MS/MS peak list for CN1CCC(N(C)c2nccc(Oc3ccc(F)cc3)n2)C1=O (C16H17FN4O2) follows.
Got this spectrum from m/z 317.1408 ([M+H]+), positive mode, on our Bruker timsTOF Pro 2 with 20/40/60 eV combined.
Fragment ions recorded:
Small peaks (up to 5%)	93.0449 [C5H5N2+], 95.0291 [C6H4F+], 124.0561, 134.0717 [C7H8N3+], 151.0673, 220.0885 [C11H11FN3O+], 230.0726 [C12H9FN3O+], 286.0992 [C15H13FN3O2+]
Mid-size peaks (5 to 30%)	136.0545, 189.0464 [C10H6FN2O+], 205.0775, 258.1041 [C14H13FN3O+]
Big peaks (over 30%)	246.1043 [C13H13FN3O+], 317.1415 [C16H18FN4O2+]
Collision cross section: 172.2
